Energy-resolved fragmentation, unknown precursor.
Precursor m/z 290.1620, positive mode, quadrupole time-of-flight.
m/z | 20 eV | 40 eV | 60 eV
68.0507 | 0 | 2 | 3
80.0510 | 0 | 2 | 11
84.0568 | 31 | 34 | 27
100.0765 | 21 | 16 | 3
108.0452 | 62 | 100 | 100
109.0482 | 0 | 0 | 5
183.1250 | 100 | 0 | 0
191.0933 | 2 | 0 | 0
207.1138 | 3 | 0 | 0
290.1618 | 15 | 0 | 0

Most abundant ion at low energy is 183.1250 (C8H15N4O+); at high energy it is 108.0452 (C6H6NO+).
The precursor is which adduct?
[M+H]+
Label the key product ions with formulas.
183.1250 C8H15N4O+; 108.0452 C6H6NO+; 100.0765 C5H10NO+; 84.0568 C3H6N3+; 80.0510 C5H6N+
What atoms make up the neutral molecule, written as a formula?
C14H19N5O2
Assigned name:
3-[(2S,4R)-4-methoxy-1-(2-methyl-1H-pyrrole-3-carbonyl)pyrrolidin-2-yl]-4-methyl-4H-1,2,4-triazole
Q: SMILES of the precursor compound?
COC1CC(c2nncn2C)N(C(=O)c2cc[nH]c2C)C1
